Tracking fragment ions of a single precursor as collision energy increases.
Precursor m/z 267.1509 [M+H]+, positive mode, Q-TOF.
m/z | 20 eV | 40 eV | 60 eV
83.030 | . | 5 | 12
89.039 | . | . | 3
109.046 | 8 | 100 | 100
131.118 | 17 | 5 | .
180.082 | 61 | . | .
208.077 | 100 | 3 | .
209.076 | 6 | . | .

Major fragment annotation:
131.118 C6H15N2O+, 109.046 C7H6F+
Which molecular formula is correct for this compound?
C14H19FN2O2
Canonical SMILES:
CC(C)NC(=O)CN(C)C(=O)Cc1ccc(F)cc1
Compound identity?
2-[2-(4-fluorophenyl)-N-methylacetamido]-N-(propan-2-yl)acetamide
